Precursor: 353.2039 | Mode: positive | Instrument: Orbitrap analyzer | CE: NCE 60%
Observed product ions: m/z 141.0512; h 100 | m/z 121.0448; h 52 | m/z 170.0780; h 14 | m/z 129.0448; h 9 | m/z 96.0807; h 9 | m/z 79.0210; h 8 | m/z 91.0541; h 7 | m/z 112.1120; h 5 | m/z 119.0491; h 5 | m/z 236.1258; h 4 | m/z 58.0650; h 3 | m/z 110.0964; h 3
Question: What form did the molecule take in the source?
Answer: [M+H]+
Question: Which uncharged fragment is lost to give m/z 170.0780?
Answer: C10H17NO2
Question: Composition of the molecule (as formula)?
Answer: C19H26F2N2O2
Question: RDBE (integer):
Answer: 7
Question: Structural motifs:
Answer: lactam, tertiary amine, benzene ring, piperidine, morpholine, aryl fluoride
Question: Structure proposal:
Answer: C1CC2(CCN1CCc1cc(F)ccc1F)CN(CC)C(=O)C(C)O2
